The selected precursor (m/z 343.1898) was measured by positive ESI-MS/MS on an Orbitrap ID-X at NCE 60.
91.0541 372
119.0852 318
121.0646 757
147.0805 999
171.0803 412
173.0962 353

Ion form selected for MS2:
[M+H-H2O]+
Monoisotopic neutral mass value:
360.1937
Candidate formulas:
C21H28O5 (-1.6 ppm), C13H30ClFN4O4 (-2.4 ppm), C12H27F3N6OS (+3.3 ppm); 24 CHNOPSFCl formulas within 5 ppm
Write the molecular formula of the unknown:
C21H28O5
Assign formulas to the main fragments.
173.0962 C12H13O+; 171.0803 C12H11O+; 147.0805 C10H11O+; 121.0646 C8H9O+; 119.0852 C9H11+; 91.0541 C7H7+
Based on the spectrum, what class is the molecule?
Lipids and lipid-like molecules > Steroids and steroid derivatives > Hydroxysteroids
Q: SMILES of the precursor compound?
CC12C=CC(=O)C=C1CCC1C2C(O)CC2(C)C1CCC2(O)C(=O)CO
Molecule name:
prednisolone
